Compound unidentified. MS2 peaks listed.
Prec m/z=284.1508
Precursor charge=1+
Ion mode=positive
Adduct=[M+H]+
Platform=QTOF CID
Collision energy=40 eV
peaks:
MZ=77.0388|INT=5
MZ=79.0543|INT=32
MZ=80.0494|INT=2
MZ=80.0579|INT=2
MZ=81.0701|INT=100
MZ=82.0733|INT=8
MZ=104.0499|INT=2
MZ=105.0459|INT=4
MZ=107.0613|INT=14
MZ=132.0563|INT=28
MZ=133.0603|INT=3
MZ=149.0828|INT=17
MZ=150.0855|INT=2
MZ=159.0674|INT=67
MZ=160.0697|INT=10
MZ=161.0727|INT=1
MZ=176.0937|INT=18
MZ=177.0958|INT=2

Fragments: 176.0937 C8H10N5+; 159.0674 C8H7N4+; 107.0613 C6H7N2+; 81.0701 C6H9+; 79.0543 C6H7+
Formula: C15H17N5O
Groups: amide, pyridine
Smiles: O=C(NCc1cccnc1-n1cncn1)C1CC=CCC1
